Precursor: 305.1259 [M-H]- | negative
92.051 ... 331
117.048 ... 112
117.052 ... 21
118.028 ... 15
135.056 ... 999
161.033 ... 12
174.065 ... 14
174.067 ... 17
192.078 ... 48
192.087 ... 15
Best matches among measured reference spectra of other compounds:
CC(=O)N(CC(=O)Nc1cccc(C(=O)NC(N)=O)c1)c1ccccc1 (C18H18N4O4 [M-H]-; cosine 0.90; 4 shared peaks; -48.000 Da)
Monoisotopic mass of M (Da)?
306.1328
Which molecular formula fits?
C14H18N4O4
MS2 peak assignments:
135.056 C7H7N2O-, 117.048 C7H5N2-, 92.051 C6H6N-
Deduced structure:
CCCC(=O)NCC(=O)Nc1cccc(C(=O)NC(N)=O)c1
Instrument:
Bruker timsTOF Pro 2
Collision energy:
60 eV
Collision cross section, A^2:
179.1
